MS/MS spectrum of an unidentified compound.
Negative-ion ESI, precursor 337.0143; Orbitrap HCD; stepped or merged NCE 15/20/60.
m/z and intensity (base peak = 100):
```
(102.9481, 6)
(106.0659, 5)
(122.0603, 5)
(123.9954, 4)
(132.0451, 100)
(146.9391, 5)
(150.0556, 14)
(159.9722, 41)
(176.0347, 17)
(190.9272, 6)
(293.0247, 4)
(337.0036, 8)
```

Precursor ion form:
[M-H]-
Theoretical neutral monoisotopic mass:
338.0225
What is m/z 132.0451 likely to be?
C8H6NO-
Neutral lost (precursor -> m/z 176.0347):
C6H5Cl2N
What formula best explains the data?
C15H12Cl2N2O3
DBE:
10
2D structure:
O=C(O)Cc1ccc(NC(=O)Nc2ccc(Cl)cc2Cl)cc1
